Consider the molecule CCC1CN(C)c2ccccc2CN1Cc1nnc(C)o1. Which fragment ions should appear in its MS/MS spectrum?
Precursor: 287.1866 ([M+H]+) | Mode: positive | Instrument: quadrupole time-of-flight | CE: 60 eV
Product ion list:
Mid [5-30%] at m/z 160.113 120.081 157.089 173.108 159.092 105.070 174.114 158.095 172.112 146.096 187.124 106.066.
High [above 30% of base peak] at m/z 134.097 132.081 91.055 118.065 144.081 131.073 117.058 130.066.
Collision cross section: 164.5
